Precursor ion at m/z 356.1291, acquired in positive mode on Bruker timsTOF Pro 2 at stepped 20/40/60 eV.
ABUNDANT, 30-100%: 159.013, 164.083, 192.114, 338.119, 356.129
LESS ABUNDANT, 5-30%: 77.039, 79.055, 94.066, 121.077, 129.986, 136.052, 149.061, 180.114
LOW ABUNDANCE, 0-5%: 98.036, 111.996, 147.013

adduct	[M+H]+
formula	C15H19ClFN5O2
smiles	CCn1c(C2CC(O)C(CNc3ncc(Cl)cc3F)C2)n[nH]c1=O
